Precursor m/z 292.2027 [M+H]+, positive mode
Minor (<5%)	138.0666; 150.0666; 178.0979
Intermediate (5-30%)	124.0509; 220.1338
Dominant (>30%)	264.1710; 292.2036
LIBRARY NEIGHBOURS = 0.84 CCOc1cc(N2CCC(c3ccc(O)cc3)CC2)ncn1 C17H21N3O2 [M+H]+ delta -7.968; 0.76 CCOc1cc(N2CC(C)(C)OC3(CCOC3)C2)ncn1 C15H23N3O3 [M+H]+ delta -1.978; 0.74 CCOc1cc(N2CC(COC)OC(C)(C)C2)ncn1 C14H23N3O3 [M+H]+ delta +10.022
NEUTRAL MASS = 291.1947
CANDIDATE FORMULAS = C16H25N3O2 (+2.6 ppm), C14H30NO3P (-3.1 ppm), C9H22FN9O (+7.9 ppm), C13H29N3O2S (-9.0 ppm); 9 CHNOPSFCl formulas within 10 ppm
FORMULA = C16H25N3O2
PRECURSOR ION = C16H26N3O2+
FRAGMENTS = 264.1710 C14H22N3O2+; 178.0979 C9H12N3O+; 150.0666 C7H8N3O+; 124.0509 C5H6N3O+
NEUTRAL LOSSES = C2H4 (ethylene) to 264.1710
SMILES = CCOc1cc(N2CCC(C3CCOCC3)CC2)ncn1
INSTRUMENT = Bruker timsTOF Pro 2
COLLISION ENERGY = stepped 20/40/60 eV
CCS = 177.5
